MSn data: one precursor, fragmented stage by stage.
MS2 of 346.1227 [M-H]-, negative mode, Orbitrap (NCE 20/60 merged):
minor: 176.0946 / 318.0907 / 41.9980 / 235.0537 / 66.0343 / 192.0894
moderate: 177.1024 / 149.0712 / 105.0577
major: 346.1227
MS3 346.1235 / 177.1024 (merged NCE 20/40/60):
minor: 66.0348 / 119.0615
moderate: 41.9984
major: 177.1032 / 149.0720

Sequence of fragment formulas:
C17H20N3O3S-, minus C7H7NO2S gives C10H13N2O-
Q: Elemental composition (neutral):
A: C17H21N3O3S
Q: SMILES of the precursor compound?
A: CCN1CCCn2cc(S(=O)(=O)Nc3cccc(C)c3)cc2C1=O
Q: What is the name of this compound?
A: 2-ETHYL-N-(3-METHYLPHENYL)-1-OXO-1H,2H,3H,4H,5H-PYRROLO[1,2-A][1,4]DIAZEPINE-8-SULFONAMIDE
